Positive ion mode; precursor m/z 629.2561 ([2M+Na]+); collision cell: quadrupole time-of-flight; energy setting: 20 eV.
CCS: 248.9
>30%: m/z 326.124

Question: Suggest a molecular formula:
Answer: C14H17N5O3
